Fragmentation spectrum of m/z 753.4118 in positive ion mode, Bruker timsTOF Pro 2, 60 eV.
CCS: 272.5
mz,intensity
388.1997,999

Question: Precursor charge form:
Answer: [2M+Na]+
Question: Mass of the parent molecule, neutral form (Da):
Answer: 365.2103
Question: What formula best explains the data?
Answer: C22H27N3O2
